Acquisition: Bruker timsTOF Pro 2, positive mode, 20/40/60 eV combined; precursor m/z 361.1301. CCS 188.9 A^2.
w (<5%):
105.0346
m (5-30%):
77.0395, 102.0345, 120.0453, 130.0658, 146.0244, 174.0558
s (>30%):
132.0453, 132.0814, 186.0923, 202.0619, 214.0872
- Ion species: [M+H-NH3]+
- State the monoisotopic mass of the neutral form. 377.1488
- Formula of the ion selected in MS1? C20H17N4O3+
- Propose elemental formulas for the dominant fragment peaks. 214.0872 C13H12NO2+, 202.0619 C10H8N3O2+, 186.0923 C12H12NO+, 132.0814 C9H10N+, 132.0453 C8H6NO+
- What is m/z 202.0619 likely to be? C10H8N3O2+
- From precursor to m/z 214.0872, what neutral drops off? C7H5N3O
- Which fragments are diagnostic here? 77.0395 = phenyl
- Which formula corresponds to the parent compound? C20H19N5O3
- What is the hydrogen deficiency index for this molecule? 14
- Which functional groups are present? amide; benzene ring
- Deduced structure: NC(=O)C1Cc2ccccc2CN1C(=O)CCn1nnc2ccccc2c1=O
